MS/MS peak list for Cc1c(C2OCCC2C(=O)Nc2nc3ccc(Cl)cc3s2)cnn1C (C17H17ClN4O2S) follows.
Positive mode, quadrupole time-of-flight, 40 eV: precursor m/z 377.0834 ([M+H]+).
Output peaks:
210.973 (999) [C8H4ClN2OS+]
167.118 (330) [C9H15N2O+]
193.098 (166) [C10H13N2O2+]
184.994 (136) [C7H6ClN2S+]
137.108 (112) [C8H13N2+]
147.092 (101) [C9H11N2+]
165.103 (92) [C9H13N2O+]
109.076 (86) [C6H9N2+]
97.076 (78) [C5H9N2+]
149.108 (67)
123.091 (49) [C7H11N2+]
106.066 (35) [C7H8N+]
175.087 (33) [C10H11N2O+]
125.071 (31) [C6H9N2O+]
182.979 (31) [C7H4ClN2S+]
136.101 (30)
167.086 (27)
97.029 (24) [C5H5O2+]
CCS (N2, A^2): 184.7
